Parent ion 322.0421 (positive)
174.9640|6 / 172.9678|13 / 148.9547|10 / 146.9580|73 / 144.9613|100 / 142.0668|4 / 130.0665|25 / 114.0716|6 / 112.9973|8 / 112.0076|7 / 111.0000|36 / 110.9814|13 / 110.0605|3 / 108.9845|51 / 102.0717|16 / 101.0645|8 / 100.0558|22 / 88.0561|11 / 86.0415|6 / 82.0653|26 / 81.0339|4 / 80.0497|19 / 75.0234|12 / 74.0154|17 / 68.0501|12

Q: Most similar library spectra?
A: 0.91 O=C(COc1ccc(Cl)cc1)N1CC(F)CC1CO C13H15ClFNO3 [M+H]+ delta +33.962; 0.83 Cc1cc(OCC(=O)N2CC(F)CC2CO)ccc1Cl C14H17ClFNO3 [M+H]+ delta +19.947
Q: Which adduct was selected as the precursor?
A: [M+H]+
Q: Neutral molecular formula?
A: C13H14Cl2FNO3
Q: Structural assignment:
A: O=C(COc1ccc(Cl)c(Cl)c1)N1CC(F)CC1CO
Q: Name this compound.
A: 2-(3,4-dichlorophenoxy)-1-[(2S,4S)-4-fluoro-2-(hydroxymethyl)pyrrolidin-1-yl]ethan-1-one
Q: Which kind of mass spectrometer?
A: Bruker timsTOF Pro 2
Q: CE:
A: 60 eV
Q: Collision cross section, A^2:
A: 171.0
